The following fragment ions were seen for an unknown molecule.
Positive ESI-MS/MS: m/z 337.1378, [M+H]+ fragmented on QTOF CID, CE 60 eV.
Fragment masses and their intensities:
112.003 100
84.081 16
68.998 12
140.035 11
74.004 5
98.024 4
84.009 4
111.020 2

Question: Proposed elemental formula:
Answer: C14H19F3N2O4
Question: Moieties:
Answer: amide, morpholine, trifluoromethyl
Question: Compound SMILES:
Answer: o1nc(OCC)cc1C(=O)N1CC(C)(C)OC(C)(C(F)(F)F)C1
Question: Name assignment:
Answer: 4-(3-ethoxy-1,2-oxazole-5-carbonyl)-2,2,6-trimethyl-6-(trifluoromethyl)morpholine
